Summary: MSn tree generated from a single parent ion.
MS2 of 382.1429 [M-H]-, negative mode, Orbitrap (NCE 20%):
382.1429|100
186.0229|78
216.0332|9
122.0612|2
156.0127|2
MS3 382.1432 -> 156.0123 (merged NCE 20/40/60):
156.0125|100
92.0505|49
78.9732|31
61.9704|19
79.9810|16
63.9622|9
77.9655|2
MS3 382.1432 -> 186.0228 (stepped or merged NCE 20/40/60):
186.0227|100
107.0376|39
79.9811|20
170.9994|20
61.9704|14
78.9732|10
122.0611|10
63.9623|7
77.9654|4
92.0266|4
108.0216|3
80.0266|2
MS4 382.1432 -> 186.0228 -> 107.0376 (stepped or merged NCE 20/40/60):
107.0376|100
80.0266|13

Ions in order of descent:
C17H24N3O5S- -(C11H18N2O3)-> C6H6NO2S-
C17H24N3O5S- -(C10H16N2O2)-> C7H8NO3S- -(CH3O2S)-> C6H5NO-
1. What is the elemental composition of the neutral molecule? C17H25N3O5S
2. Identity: Veralipride
3. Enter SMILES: C=CCN1CCCC1CNC(=O)c1cc(S(N)(=O)=O)cc(OC)c1OC
